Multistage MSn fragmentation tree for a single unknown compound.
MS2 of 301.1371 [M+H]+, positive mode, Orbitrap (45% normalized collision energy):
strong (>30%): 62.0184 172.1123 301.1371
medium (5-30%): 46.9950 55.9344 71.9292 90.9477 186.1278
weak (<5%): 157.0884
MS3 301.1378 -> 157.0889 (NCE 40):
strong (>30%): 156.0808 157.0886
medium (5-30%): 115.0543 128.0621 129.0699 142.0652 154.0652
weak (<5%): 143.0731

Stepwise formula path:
C17H21N2OS+ -(C6H10NOS)-> C11H11N+
Deduce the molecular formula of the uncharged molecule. C17H20N2OS
Name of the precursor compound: 6-ETHYL-2-METHYL-4-(THIOMORPHOLINE-4-CARBONYL)QUINOLINE
Compound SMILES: CCc1ccc2nc(C)cc(C(=O)N3CCSCC3)c2c1
